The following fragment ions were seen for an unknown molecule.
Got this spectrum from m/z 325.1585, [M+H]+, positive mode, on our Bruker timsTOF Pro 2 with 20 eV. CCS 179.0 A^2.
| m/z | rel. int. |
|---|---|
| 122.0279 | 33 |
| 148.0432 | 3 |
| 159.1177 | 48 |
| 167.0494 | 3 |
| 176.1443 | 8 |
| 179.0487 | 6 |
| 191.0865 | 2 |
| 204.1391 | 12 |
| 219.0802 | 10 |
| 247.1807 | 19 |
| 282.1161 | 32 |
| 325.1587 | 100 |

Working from [M+H]+: M = 325.1585 - 1.0073 = 324.1512 Da.
10 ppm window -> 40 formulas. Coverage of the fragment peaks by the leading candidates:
C14H18F2N6O +0.6 ppm, 88%
C16H24N2O3S +1.4 ppm, 97%
C16H22ClFN4 -1.5 ppm, 85%
C10H25N6O2PS +4.6 ppm, 89%
C11H22F2N6OS -9.8 ppm, 82%
Fragment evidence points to C16H24N2O3S; deviation +1.4 ppm, 6 rings plus double bonds.
With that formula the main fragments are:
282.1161 C14H20NO3S+, loss of C2H5N
247.1807 C15H23N2O+, loss of CH2O2S
204.1391 C13H18NO+, loss of C3H7NO2S
179.0487 C5H11N2O3S+, loss of C11H14
176.1443 C12H18N+, loss of C4H7NO3S
159.1177 C12H15+, loss of C4H10N2O3S
122.0279 C3H8NO2S+, loss of C13H17NO
Product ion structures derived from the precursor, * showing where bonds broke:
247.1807 *N(C)CC(=O)N1CCC(c2ccc(C)cc2C)C1
204.1391 *C(=O)N1CCC(c2ccc(C)cc2C)C1
176.1443 *N1CCC(c2ccc(C)cc2C)C1
159.1177 *CCC(C*)c1ccc(C)cc1C
Best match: Cc1ccc(C2CCN(C(=O)CN(C)S(C)(=O)=O)C2)c(C)c1 [C16H24N2O3S]
